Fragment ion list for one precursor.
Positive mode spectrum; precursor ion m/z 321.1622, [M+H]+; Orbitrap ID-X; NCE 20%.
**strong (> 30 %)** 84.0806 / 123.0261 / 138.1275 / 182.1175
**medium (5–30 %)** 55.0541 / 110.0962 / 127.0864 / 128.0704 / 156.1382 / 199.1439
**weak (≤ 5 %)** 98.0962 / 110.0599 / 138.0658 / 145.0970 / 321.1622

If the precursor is [M+H]+, then M = 321.1622 - 1.0073 = 320.1549 Da.
Candidates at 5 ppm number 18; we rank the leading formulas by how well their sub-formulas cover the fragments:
C17H24N2O2S -2.9 ppm, 100%
C14H22F2N2O4 +0.5 ppm, 82%
C17H21FN2O3 +4.1 ppm, 82%
C10H21FN8OS +1.9 ppm, 80%
The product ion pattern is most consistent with C17H24N2O2S (mass error -2.9 ppm, RDBE 7).
Going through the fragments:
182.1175 C10H16NO2+, loss of C7H9NS
138.1275 C9H16N+, loss of C8H9NO2S
123.0261 C7H7S+, loss of C10H18N2O2
84.0806 C5H10N+, loss of C12H15NO2S; tetrahydropyridinium (piperidine type)
55.0541 C4H7+, loss of C13H18N2O2S
Solution: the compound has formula C17H24N2O2S and SMILES O=C(NC1CC1c1ccsc1)N1CCC(OC2CCC2)CC1.
